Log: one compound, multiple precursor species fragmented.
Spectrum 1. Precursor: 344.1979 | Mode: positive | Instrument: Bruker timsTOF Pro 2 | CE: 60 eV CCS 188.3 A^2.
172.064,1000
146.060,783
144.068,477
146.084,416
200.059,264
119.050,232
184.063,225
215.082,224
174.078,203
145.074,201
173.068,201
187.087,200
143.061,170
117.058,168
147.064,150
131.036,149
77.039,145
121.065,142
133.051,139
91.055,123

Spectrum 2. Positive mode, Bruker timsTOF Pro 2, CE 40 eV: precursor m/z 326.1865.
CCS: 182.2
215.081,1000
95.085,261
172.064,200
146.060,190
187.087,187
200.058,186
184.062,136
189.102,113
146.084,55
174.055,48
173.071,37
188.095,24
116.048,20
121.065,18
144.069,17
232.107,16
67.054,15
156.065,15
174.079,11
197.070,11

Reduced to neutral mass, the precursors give 343.1906 from 344.1979 as [M+H]+; 343.1898 from 326.1865 as [M+H-H2O]+.
FORMULA: C19H25N3O3
FRAGMENTS: from the [M+H-H2O]+ precursor, 215.081 C12H11N2O2+, 200.058 C11H8N2O2+, 187.087 C11H11N2O+, 172.064 C10H8N2O+, 95.085 C7H11+
SMILES: COc1ccc(-n2nc(C(=O)NCC3(O)CCCC3C)cc2C)cc1
